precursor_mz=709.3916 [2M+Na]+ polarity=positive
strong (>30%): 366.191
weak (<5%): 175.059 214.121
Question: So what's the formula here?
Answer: C18H25N5O2
Question: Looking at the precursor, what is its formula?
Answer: C36H50N10NaO4+
Question: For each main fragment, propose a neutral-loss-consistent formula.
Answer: 366.191 C18H25N5NaO2+, 214.121 C12H17NNaO+
Question: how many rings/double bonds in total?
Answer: 9
Question: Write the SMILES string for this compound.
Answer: n1(CC)ncnc1CNC(=O)N1CCC(c2ccccc2)C(CO)C1
Question: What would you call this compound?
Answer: (3R,4R)-N-[(1-ethyl-1H-1,2,4-triazol-5-yl)methyl]-3-(hydroxymethyl)-4-phenylpiperidine-1-carboxamide
Question: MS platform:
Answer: Bruker timsTOF Pro 2
Question: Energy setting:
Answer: stepped 20/40/60 eV
Question: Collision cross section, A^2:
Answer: 264.6
